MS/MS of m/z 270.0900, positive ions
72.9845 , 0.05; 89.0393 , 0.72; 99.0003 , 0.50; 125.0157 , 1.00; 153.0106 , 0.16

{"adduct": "[M+H]+", "formula": "C13H16ClNO3", "diagnostic_ions": "125.0157 = chlorobenzyl", "smiles": "CCC(C(=O)O)N(C)C(=O)c1ccc(C)cc1Cl", "name": "2-[1-(2-chloro-4-methylphenyl)-N-methylformamido]butanoic acid", "instrument": "Bruker timsTOF Pro 2", "collision_energy": "60 eV", "ccs": "156.6"}
